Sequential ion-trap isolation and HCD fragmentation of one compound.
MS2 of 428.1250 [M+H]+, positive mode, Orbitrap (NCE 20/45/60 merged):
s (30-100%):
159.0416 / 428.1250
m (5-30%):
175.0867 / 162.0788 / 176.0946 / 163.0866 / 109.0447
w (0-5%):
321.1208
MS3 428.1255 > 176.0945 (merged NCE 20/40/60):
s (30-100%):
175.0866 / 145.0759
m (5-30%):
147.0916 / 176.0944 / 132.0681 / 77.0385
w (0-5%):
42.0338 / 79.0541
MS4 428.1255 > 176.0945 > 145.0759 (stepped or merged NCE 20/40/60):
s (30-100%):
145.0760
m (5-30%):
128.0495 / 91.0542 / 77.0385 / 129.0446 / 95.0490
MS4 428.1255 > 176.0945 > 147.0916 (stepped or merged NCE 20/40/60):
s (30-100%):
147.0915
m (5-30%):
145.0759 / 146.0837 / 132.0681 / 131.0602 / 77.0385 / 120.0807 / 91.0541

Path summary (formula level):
C19H21F3N3O3S+ -(C9H9F3NO2S)-> C10H12N2O+ -(CH3O)-> C9H9N2+
C19H21F3N3O3S+ -(C9H9F3NO2S)-> C10H12N2O+ -(CHO)-> C9H11N2+
Q: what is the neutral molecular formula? C19H20F3N3O3S. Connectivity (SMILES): Cc1nn(CCNS(=O)(=O)Cc2ccc(C(F)(F)F)cc2)c(C)c1-c1ccco1.
